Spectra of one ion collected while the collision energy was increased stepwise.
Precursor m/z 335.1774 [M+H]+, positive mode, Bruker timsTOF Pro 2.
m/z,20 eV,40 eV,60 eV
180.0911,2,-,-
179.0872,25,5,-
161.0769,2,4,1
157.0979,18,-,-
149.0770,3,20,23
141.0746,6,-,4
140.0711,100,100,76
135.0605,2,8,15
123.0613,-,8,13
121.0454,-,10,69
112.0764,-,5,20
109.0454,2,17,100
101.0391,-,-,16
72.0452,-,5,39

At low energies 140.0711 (C7H10NO2+) dominates the spectrum; 109.0454 (C7H6F+) does so at high energies.
fragments: 179.0872 C11H12FO+, 157.0979 C7H13N2O2+, 149.0770 C10H10F+, 140.0711 C7H10NO2+, 135.0605 C9H8F+, 123.0613 C8H8F+, 121.0454 C8H6F+, 112.0764 C6H10NO+
formula: C18H23FN2O3
name: (1R,2S)-N2-[4-(4-fluorophenyl)oxan-4-yl]-N1,N1-dimethylcyclopropane-1,2-dicarboxamide
smiles: CN(C)C(=O)C1CC1C(=O)NC1(c2ccc(F)cc2)CCOCC1
